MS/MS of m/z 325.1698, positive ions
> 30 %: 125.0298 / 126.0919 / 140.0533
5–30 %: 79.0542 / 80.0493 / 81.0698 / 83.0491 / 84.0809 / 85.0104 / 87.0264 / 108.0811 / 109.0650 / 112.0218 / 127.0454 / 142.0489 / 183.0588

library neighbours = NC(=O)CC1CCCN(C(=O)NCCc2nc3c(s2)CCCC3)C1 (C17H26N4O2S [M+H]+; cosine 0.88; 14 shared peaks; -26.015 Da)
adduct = [M+H]+
neutral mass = 324.1620
formula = C15H24N4O2S
diagnostic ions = 84.0809 = tetrahydropyridinium (piperidine type)
smiles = n1cc(CC)sc1CCNC(=O)N1CCCC(CC(N)=O)C1
instrument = Bruker timsTOF Pro 2
collision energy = 60 eV
ccs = 177.5
